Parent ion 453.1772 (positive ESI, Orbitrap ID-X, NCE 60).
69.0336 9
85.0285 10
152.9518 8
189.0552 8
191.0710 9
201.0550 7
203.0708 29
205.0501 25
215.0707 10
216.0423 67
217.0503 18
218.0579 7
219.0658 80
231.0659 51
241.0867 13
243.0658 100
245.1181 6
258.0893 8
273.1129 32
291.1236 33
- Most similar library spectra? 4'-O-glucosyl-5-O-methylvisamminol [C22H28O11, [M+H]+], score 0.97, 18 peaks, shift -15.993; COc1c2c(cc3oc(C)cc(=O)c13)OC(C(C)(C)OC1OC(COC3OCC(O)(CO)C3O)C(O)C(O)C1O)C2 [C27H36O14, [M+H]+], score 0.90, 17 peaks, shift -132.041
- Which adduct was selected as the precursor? [M+H]+
- Computed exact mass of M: 452.1682
- Neutral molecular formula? C22H28O10
- What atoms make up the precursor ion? C22H29O10+
- So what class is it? Benzopyrans / 1-benzopyrans
- Biosynthetic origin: Polyketides; Chromanes; Chromones
- SMILES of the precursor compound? COc1c2c(cc3oc(C)cc(=O)c13)OC(C(C)(C)OC1OC(CO)C(O)C(O)C1O)C2
- Name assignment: 5-O-Methylvisammioside
- Which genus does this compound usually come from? Saposhnikovia
